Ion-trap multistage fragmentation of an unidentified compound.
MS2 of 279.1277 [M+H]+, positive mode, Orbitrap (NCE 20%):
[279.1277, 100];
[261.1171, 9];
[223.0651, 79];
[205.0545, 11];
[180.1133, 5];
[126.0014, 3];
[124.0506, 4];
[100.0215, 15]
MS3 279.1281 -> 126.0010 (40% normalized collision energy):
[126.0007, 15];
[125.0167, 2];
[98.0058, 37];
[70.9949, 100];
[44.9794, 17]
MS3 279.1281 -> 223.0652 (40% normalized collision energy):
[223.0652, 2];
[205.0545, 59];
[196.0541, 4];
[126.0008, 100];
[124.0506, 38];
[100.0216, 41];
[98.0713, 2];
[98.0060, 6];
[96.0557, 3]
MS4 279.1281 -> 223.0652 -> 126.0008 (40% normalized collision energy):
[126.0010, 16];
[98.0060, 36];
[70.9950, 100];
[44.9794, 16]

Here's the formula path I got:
C13H19N4OS+ -(C8H15N3)-> C5H4NOS+
C13H19N4OS+ -(C4H8)-> C9H11N4OS+ -(C4H7N3)-> C5H4NOS+
FORMULA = C13H18N4OS
SMILES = CCC(C)n1nc(NC(=O)c2scnc2C)cc1C
